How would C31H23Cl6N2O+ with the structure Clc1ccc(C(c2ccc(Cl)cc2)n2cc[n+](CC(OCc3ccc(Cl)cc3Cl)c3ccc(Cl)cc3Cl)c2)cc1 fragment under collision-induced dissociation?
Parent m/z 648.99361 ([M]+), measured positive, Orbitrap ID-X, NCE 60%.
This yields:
(165.06990, 100) C13H9+
(235.00777, 55) C13H9Cl2+
(200.03876, 30) C13H9Cl+
(199.03087, 30) C13H8Cl+
(217.04164, 2)
